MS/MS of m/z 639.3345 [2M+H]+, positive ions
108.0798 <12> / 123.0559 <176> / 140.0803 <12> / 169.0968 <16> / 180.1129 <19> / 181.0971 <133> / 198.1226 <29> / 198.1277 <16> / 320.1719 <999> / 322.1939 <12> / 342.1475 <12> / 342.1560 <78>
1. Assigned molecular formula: C15H21N5O3
2. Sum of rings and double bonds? 8
3. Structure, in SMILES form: C1(NC(=O)c2n[nH]c(C)c2C)COCC1Oc1cnn(CC)c1
4. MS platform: Bruker timsTOF Pro 2
5. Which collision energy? 20/40/60 eV combined
6. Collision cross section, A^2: 243.3
